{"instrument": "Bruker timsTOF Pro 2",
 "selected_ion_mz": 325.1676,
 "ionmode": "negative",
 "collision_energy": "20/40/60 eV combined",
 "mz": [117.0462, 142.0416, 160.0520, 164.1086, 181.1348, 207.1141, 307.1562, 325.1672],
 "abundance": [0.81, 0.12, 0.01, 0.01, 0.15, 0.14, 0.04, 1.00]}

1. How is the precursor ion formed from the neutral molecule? [M-H]-
2. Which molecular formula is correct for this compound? C18H22N4O2
3. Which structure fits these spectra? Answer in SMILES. C=CCNC(=O)C1(NC(=O)c2c[nH]c3ncccc23)CCCCC1
